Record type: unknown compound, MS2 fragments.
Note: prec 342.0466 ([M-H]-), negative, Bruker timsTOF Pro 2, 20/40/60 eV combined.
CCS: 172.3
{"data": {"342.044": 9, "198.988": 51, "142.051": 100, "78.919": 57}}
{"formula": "C13H18BrN3O3", "smiles": "Cc1ncc(NC(=O)NC2(CO)CCOC2)c(C)c1Br"}
